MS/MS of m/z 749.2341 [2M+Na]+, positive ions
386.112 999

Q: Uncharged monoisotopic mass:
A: 363.1219
Q: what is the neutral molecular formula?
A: C20H17N3O4
Q: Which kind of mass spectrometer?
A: Bruker timsTOF Pro 2
Q: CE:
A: 40 eV
Q: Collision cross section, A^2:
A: 264.6
